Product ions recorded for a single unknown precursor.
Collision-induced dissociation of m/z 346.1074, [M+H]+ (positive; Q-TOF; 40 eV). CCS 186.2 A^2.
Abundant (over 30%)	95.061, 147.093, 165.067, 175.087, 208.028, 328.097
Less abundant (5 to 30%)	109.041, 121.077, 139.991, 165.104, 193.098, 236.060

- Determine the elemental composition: C16H16ClN5O2
- Molecular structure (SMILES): c1(C2OCCCC2c2nnc(-c3ccncc3Cl)o2)cnn(C)c1
